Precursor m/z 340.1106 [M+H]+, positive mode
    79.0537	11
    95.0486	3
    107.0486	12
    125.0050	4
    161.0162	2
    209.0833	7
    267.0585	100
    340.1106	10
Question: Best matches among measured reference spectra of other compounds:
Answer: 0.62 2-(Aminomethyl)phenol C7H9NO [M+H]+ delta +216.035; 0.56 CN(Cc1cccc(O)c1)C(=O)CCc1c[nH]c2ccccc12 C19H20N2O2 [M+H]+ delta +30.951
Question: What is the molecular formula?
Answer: C18H17N3O2S
Question: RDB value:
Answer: 12
Question: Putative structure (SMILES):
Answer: CCC(=O)NC(=S)Nc1ccc(-c2nc3cc(C)ccc3o2)cc1
Question: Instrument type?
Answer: Orbitrap ID-X
Question: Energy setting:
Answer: merged NCE 15/20/60
